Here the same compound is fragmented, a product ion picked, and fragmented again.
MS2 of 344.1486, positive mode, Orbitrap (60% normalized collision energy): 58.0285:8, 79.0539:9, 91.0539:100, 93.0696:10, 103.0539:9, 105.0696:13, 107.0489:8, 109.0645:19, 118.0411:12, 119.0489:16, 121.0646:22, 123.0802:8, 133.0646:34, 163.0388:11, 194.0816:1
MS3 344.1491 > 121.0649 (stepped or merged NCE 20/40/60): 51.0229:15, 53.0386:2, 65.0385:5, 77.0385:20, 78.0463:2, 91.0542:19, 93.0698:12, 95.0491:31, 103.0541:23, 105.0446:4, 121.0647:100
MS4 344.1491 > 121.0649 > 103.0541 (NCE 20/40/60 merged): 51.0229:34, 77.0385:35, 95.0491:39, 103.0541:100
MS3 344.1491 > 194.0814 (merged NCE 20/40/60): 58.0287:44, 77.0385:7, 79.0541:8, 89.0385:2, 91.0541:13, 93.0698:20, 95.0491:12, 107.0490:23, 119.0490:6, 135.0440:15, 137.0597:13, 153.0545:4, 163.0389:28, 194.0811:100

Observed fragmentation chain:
C19H22NO5+ -(C11H13NO4)-> C8H9O+ -(H2O)-> C8H7+
C19H22NO5+ -(C9H10O2)-> C10H12NO3+
1. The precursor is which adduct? [M+H]+
2. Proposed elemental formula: C19H21NO5
3. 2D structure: COc1ccc(C(CO)N(C)C(=O)c2cc(C(=O)O)ccc2C)cc1
